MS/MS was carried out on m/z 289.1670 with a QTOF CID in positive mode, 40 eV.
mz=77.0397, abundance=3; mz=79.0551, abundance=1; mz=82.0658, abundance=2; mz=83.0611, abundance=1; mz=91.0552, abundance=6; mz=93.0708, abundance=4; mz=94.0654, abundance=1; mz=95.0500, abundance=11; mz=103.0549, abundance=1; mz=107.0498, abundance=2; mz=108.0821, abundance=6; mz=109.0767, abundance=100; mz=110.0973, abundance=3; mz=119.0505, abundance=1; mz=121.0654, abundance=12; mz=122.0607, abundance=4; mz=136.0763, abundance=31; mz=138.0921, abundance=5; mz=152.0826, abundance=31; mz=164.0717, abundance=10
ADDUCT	[M+H]+
CANDIDATE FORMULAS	C13H25N2O3P (-1.9 ppm), C15H20N4O2 (+3.8 ppm), C12H24N4O2S (-7.9 ppm), C14H24O6 (+8.5 ppm); 17 CHNOPSFCl formulas within 10 ppm
FORMULA	C15H20N4O2
SMILES	Cn1ccc(CCNC(=O)N2CCCc3occc3C2)n1
NAME	N-[2-(1-methyl-1H-pyrazol-3-yl)ethyl]-4H,5H,6H,7H,8H-furo[3,2-c]azepine-5-carboxamide
